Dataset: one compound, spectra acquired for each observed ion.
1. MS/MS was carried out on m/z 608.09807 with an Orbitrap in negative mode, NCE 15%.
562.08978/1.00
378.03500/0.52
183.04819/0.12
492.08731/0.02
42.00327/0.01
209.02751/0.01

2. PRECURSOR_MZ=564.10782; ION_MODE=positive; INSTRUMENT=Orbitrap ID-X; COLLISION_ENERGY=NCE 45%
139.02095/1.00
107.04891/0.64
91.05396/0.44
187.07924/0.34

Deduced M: 563.0999 from 608.09807 as [M+HCOO]-; 563.1005 from 564.10782 as [M+H]+.
- From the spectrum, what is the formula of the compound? C25H20F7NO4S
- Annotate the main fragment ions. from the [M+HCOO]- precursor, 183.04819 C9H11O2S-
- SMILES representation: c1c(C(O)(C(F)(F)F)C(F)(F)F)ccc(-c2ccc(NC(=O)Cc3ccc(S(=O)(=O)CC)cc3)cc2)c1F
